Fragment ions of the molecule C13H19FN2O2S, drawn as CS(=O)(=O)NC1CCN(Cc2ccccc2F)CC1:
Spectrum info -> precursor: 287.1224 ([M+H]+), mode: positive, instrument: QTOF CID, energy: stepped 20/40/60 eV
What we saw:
│ mz │ relative abundance │
│ 83.0292 │ 13 │
│ 109.0454 │ 100 │
│ 192.1189 │ 24 │
│ 287.1230 │ 46 │
CCS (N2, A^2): 161.0
